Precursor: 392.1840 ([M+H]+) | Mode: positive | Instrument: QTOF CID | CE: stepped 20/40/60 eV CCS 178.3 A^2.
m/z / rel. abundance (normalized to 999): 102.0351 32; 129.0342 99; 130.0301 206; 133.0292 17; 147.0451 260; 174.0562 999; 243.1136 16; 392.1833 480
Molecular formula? C20H21N7O2. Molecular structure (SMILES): Cc1cc(N2CCN(CCN3C(=O)c4ccccc4C3=O)CC2)n2ncnc2n1.
